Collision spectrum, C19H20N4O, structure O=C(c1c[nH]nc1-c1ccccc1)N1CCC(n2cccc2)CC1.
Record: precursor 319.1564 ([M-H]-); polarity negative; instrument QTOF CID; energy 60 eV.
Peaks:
mz = { 65.999, 66.036, 92.051, 114.048, 142.053, 143.062, 147.094, 149.109, 168.057, 169.041, 198.066 };
rel_int = { 3, 4, 39, 100, 9, 17, 21, 24, 2, 7, 5 };
